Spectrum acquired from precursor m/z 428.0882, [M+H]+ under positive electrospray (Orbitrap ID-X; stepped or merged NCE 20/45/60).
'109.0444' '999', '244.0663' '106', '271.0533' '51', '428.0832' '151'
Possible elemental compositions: C17H19Cl2N5O4 (-1.1 ppm), C21H15F2N3O3S (+1.7 ppm), C17H14F4N5O2P (-2.8 ppm); 133 CHNOPSFCl formulas within 5 ppm. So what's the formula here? C21H15F2N3O3S. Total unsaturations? 15. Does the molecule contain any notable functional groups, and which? sulfonamide, benzene ring, aryl fluoride. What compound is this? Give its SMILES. O=S(=O)(NCc1ccc(F)cc1)c1ccccc1-c1nc(-c2ccc(F)cc2)no1. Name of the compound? 2-[3-(4-FLUOROPHENYL)-1,2,4-OXADIAZOL-5-YL]-N-[(4-FLUOROPHENYL)METHYL]BENZENE-1-SULFONAMIDE.
